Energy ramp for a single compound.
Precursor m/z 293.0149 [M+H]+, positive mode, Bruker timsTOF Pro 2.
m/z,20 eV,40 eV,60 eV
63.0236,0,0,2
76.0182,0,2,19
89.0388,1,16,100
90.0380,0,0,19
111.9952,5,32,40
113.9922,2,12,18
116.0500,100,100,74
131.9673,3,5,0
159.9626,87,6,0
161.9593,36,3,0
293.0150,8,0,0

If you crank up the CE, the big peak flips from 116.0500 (C8H6N+) to 89.0388 (C7H5+).
Question: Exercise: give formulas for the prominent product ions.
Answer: 159.9626 C5H3ClNOS+, 116.0500 C8H6N+, 111.9952 C5H3ClN+, 89.0388 C7H5+, 76.0182 C5H2N+
Question: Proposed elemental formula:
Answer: C13H9ClN2O2S
Question: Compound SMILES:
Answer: N#Cc1cccc(CS(=O)(=O)c2ncccc2Cl)c1
